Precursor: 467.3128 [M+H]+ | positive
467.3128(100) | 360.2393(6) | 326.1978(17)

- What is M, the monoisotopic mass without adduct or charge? 466.3056
- Formula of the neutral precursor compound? C26H38N6O2
- Label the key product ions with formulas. 360.2393 C19H30N5O2+, 326.1978 C18H24N5O+
- Substructure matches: amide, tertiary amine, benzene ring, piperazine, pyrimidine
- Candidate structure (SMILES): CC(C)CNc1nc(N2CCN(CC3CCCOC3)CC2)ncc1C(=O)NCc1ccccc1
- MS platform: Orbitrap ID-X
- Collision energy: NCE 20
